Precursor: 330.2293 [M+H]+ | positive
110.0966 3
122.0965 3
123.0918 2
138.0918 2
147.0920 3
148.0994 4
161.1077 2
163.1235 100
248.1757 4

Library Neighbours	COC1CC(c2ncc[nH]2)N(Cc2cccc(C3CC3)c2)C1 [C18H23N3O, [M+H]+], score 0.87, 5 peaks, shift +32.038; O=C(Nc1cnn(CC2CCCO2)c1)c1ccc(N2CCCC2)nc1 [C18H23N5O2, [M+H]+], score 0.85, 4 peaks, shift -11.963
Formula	C18H27N5O
Fragments	248.1757 C14H22N3O+, 163.1235 C10H15N2+, 148.0994 C9H12N2+
Smiles	Cc1nn(C)c(C)c1C1CCCN1C(=O)CCCn1ccnc1C
Instrument	Bruker timsTOF Pro 2
Collision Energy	40 eV
Ccs	169.1
